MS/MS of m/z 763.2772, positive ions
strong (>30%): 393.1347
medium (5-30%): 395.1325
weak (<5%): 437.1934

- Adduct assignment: [2M+Na]+
- So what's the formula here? C21H23ClN2O2
- Instrument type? Bruker timsTOF Pro 2
- Collision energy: 60 eV
- CCS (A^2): 268.8
